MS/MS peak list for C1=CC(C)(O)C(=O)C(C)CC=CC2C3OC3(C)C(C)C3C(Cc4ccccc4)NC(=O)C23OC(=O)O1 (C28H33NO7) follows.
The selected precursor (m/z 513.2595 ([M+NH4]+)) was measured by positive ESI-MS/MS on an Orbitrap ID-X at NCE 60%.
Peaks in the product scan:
S >30% at m/z 91.0541	120.0807.
M 5-30% at m/z 93.0697	105.0697	119.0854	131.0855	143.0856	159.0805.
